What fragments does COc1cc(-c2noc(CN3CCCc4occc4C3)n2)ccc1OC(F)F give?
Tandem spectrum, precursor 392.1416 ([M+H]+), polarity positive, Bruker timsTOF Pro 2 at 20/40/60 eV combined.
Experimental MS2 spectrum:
77.040 (I=4)
91.055 (I=4)
93.071 (I=4)
94.067 (I=3)
95.050 (I=4)
103.055 (I=3)
107.053 (I=10)
121.067 (I=16)
122.065 (I=3)
122.097 (I=12)
150.092 (I=100)
227.064 (I=9) C10H9F2N2O2+
284.085 (I=3) C12H12F2N3O3+
364.148 (I=5) C18H20F2N3O3+
392.143 (I=49) C19H20F2N3O4+
Ion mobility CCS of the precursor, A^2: 198.0
